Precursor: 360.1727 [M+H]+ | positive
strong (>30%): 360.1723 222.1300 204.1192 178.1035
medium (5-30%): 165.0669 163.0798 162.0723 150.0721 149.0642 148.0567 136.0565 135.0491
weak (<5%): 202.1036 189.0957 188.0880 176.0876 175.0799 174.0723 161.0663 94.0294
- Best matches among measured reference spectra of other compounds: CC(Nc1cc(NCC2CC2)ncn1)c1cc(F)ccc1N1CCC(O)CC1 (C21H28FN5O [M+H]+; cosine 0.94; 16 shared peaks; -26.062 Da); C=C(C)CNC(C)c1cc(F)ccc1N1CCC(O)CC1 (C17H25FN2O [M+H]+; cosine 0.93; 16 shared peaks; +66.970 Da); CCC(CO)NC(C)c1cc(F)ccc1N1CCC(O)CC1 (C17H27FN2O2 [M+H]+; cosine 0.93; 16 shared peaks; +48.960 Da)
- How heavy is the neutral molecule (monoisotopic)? 359.1645
- Candidate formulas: C14H25F4N3OS (-0.1 ppm), C19H22FN3O3 (+2.5 ppm), C12H19F2N9O2 (+6.8 ppm), C19H25ClF3N (+7.4 ppm), C9H26FN9OS2 (-8.8 ppm); 65 CHNOPSFCl formulas within 10 ppm
- Formula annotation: C19H22FN3O3
- Write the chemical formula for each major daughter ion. 222.1300 C13H17FNO+, 204.1192 C13H15FN+, 178.1035 C11H13FN+, 162.0723 C10H9FN+, 150.0721 C9H9FN+
- Inferred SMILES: CC(NC(=O)c1ncccc1O)c1cc(F)ccc1N1CCC(O)CC1
- MS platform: Bruker timsTOF Pro 2
- Which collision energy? stepped 20/40/60 eV
- CCS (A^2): 184.7
